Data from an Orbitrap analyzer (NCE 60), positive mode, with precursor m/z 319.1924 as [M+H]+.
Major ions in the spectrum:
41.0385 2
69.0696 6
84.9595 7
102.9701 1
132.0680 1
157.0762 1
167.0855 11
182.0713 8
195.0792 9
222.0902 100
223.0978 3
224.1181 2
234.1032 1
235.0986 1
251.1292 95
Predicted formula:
C20H22N4
Best-matching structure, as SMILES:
CCCc1cc(NC2CCCC2)n2c(nc3ccccc32)c1C#N
